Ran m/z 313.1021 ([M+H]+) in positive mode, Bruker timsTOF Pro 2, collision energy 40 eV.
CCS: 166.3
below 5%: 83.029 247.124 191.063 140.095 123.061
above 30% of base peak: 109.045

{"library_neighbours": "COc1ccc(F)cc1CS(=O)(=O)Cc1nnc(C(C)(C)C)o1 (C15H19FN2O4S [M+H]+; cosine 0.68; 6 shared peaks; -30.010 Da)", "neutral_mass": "312.0944", "formula": "C14H17FN2O3S", "diagnostic_ions": "109.045 = fluorobenzyl", "groups": "sulfone; benzene ring; aryl fluoride", "smiles": "C(c1nnc(C(C)(C)C)o1)S(=O)(=O)Cc1ccc(F)cc1", "name": "2-tert-butyl-5-{[(4-fluorophenyl)methanesulfonyl]methyl}-1,3,4-oxadiazole"}
